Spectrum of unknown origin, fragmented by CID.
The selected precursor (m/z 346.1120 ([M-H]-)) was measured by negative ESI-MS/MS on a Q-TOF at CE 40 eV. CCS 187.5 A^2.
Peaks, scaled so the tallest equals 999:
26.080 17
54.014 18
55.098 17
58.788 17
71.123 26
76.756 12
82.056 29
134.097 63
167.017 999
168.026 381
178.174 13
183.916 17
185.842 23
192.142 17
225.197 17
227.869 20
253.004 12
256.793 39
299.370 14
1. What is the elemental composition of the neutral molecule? C18H21NO4S
2. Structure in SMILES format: c1(C)cc(C)cc(N(C)S(=O)(=O)c2ccc(CCC(=O)O)cc2)c1
